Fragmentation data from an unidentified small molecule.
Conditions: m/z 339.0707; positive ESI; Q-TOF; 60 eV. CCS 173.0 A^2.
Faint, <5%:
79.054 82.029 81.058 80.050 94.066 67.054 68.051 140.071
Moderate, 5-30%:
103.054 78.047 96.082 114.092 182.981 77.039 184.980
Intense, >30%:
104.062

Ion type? [M+H]+. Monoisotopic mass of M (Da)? 338.0630. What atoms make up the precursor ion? C15H20BrN2O2+. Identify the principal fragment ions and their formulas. 182.981 C8H8Br+, 114.092 C6H12NO+, 104.062 C8H8+, 103.054 C8H7+, 96.082 C6H10N+, 79.054 C6H7+, 78.047 C6H6+, 77.039 C6H5+. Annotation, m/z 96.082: C6H10N+. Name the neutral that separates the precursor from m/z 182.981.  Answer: C7H12N2O2. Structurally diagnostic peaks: 77.039 = phenyl. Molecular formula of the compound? C15H19BrN2O2. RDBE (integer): 7. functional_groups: urea; benzene ring; morpholine; aryl bromide. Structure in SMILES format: c1(Br)ccc(C(C)NC(=O)N2CC3CCC(C2)O3)cc1.
